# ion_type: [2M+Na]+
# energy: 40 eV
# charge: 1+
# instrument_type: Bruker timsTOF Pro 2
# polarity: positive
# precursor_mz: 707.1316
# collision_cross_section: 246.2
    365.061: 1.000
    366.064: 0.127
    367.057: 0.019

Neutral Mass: 342.0708
Formula: C14H18N2O4S2
Rdbe: 7
